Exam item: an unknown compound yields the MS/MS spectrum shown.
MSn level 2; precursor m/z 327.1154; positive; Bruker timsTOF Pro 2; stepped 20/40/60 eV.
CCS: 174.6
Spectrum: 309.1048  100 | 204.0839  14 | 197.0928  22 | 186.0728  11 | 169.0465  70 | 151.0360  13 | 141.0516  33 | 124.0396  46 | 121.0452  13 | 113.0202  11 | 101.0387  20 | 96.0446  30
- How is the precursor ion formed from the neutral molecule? [M+H]+
- Fragment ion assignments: 309.1048 C15H15F2N2O3+, 169.0465 C9H7F2O+, 141.0516 C8H7F2+, 124.0396 C6H6NO2+, 96.0446 C5H6NO+
- What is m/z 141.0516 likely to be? C8H7F2+
- What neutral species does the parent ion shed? H2O (water) to 309.1048
- Molecular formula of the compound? C15H16F2N2O4
- Ring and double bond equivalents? 8
- Deduced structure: Cc1cc(CC(=O)NCC(O)COc2ccc(F)c(F)c2)no1
